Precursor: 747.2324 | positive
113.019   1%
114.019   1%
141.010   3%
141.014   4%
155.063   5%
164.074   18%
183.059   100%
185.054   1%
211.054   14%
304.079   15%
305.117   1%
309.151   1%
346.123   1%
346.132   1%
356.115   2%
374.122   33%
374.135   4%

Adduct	[2M+H]+
Formula	C15H23N3O4S2
Smiles	CCN(C(=O)Cc1csc(NC(=O)C(C)C)n1)C1CCS(=O)(=O)C1
Instrument	Bruker timsTOF Pro 2
Collision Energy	60 eV
Ccs	252.1
